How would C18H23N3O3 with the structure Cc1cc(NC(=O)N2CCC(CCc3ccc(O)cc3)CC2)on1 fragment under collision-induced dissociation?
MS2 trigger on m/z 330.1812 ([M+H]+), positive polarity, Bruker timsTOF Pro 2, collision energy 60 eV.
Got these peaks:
'77.0385' '18' C6H5+; '79.0541' '6' C6H7+; '91.0547' '5' C7H7+; '103.0542' '3' C8H7+; '105.0704' '9' C8H9+;
'107.0495' '100' C7H7O+; '121.0650' '4' C8H9O+; '132.0567' '4' C7H6N3+; '133.0651' '11' C9H9O+; '145.0653' '3' C10H9O+;
'146.0735' '2'; '147.0804' '6' C10H11O+
Collision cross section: 181.0
